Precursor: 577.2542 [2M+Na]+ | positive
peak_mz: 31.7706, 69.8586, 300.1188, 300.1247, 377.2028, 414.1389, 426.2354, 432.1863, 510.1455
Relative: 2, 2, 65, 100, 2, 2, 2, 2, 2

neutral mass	277.1314
formula	C15H19NO4
precursor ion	C30H38N2NaO8+
fragments	300.1188 C15H19NNaO4+
rdbe	7
instrument	Bruker timsTOF Pro 2
collision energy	20 eV
ccs	224.2
